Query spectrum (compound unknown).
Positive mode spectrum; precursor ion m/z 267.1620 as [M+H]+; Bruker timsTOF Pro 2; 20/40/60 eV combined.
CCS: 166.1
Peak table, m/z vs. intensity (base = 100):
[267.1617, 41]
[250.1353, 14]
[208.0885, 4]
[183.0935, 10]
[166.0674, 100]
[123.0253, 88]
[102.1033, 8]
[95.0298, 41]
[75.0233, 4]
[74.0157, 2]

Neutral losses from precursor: H3N (ammonia) to 250.1353. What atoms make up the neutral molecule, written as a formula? C13H19FN4O. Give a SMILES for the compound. NC(=NCCNC(=O)c1ccc(F)cc1)NCCC.
